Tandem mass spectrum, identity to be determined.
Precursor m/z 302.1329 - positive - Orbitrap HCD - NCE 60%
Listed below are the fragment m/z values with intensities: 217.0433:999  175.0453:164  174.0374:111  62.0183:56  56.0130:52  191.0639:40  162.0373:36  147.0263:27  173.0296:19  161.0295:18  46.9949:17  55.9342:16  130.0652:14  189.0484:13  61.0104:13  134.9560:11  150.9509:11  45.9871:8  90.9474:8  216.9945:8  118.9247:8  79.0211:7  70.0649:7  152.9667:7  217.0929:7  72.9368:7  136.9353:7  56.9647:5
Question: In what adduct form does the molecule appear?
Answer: [M+H]+
Question: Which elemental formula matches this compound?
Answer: C16H19N3OS
Question: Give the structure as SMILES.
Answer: O=C(NCc1cncc(-c2cccs2)c1)NC1CCCC1
